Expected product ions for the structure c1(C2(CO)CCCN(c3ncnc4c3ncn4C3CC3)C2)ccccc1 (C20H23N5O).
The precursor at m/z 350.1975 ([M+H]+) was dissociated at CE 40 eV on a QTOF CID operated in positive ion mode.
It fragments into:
strong (>30%): 91.0544 176.0937 188.0937 202.1095 240.1245 241.1321 332.1873 350.1978
Collision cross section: 183.3
